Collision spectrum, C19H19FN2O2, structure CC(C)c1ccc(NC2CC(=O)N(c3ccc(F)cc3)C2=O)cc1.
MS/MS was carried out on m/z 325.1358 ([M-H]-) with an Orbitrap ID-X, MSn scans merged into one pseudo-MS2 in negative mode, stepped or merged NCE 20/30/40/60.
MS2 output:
41.9983 = 0.04 (CNO-)
50.0035 = 0.04 (C3N-)
90.0349 = 0.07 (C6H4N-)
110.0411 = 0.69 (C6H5FN-)
118.0662 = 0.06 (C8H8N-)
134.0411 = 0.02 (C8H5FN-)
134.0974 = 0.74 (C9H12N-)
136.0203 = 0.08 (C7H3FNO-)
160.1130 = 0.32 (C11H14N-)
162.0361 = 0.24 (C9H5FNO-)
190.0309 = 0.18 (C10H5FNO2-)
214.0871 = 0.04 (C13H12NO2-)
228.1190 = 0.07
283.1249 = 1.00 (C17H16FN2O-)
325.1363 = 0.08 (C19H18FN2O2-)
